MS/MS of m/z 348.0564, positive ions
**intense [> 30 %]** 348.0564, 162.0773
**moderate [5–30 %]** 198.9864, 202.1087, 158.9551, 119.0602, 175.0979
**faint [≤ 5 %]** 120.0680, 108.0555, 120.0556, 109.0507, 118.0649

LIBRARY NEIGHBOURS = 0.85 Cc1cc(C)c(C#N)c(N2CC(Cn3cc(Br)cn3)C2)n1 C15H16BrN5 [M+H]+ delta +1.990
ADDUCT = [M+H]+
NEUTRAL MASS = 347.0494
FORMULA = C13H14BrN7
PRECURSOR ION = C13H15BrN7+
FRAGMENTS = 202.1087 C10H12N5+; 198.9864 C7H8BrN2+; 162.0773 C7H8N5+; 158.9551 C4H4BrN2+; 119.0602 C7H7N2+
SMILES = Cc1cc(N2CC(Cn3cc(Br)cn3)C2)n2ncnc2n1
INSTRUMENT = Orbitrap ID-X
COLLISION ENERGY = NCE 20/45/60 merged
